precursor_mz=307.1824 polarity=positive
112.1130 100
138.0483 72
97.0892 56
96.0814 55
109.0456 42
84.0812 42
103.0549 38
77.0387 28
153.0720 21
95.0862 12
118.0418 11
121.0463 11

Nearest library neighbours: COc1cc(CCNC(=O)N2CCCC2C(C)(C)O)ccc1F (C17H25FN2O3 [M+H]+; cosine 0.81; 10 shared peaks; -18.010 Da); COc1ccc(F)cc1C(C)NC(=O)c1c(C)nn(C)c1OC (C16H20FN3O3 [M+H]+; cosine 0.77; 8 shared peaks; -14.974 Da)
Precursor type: [M+H-H2O]+
Anyone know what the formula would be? C17H25FN2O3
Formula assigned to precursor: C17H24FN2O2+
Annotated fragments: 138.0483 C8H7FO+; 112.1130 C7H14N+; 109.0456 C7H6F+; 97.0892 C6H11N+; 96.0814 C6H10N+
Predicted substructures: alcohol; methoxy; urea; benzene ring; pyrrolidine; aryl fluoride
State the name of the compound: N-[1-(4-fluoro-3-methoxyphenyl)ethyl]-2-(2-hydroxypropan-2-yl)pyrrolidine-1-carboxamide
Inferred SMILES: COc1cc(C(C)NC(=O)N2CCCC2C(C)(C)O)ccc1F
Which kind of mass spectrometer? Bruker timsTOF Pro 2
CE: 60 eV
Collision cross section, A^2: 173.3
